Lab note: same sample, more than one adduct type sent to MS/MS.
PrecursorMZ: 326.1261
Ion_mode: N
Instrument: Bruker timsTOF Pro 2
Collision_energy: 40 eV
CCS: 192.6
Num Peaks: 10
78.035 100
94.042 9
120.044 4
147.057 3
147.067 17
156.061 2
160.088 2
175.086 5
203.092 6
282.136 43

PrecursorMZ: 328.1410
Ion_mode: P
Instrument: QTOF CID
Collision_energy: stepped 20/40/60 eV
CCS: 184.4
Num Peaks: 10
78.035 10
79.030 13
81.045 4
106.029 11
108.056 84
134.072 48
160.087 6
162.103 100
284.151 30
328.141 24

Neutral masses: 327.1334 from 326.1261 as [M-H]-, 327.1337 from 328.1410 as [M+H]+.
Question: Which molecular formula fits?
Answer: C16H17N5O3
Question: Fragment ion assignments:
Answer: from the [M+H]+ precursor, 284.151 C15H18N5O+; 162.103 C9H12N3+; 134.072 C7H8N3+; 108.056 C5H6N3+; 79.030 C4H3N2+
Question: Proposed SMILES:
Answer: O=C(NC1CCN(c2ncccn2)CC1)c1ccc(C(=O)O)nc1
